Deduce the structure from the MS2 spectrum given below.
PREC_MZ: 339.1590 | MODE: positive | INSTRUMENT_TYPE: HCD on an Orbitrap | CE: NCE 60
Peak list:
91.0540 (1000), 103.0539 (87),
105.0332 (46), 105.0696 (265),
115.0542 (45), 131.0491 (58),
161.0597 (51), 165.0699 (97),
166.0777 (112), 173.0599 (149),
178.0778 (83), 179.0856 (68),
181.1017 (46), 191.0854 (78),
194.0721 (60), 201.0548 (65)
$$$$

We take [M+H-H2O]+, so the intact neutral weighs 339.1590 + 17.0033 = 356.1623 Da.
Got 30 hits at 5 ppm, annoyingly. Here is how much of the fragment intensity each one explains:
C21H24O5 -0.2 ppm, 100%
C14H24N6O3S -2.2 ppm, 87%
C15H25N4O4P +2.7 ppm, 87%
C14H21FN6O4 +4.1 ppm, 93%
The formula C21H24O5 best accounts for the observed fragments, at -0.2 ppm and RDBE 10.
Sub-formulas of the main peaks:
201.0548 C12H9O3+, loss of C9H14O
194.0721 C14H10O+, loss of C7H13O3
191.0854 C15H11+, loss of C6H12O4
179.0856 C14H11+, loss of C7H12O4
178.0778 C14H10+, loss of C7H13O4
173.0599 C11H9O2+, loss of C10H14O2
105.0696 C8H9+, loss of C13H14O4
103.0539 C8H7+, loss of C13H16O4
91.0540 C7H7+, loss of C14H16O4; benzyl/tropylium
Substructures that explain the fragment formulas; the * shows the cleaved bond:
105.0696 *CCc1ccccc1
103.0539 *CCc1ccccc1
91.0540 *Cc1ccccc1
Can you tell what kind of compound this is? Stilbenes
Annotation: COc1cc(CCc2ccccc2)c(C(=O)O)c2c1CC(C(C)(C)O)O2, C21H24O5
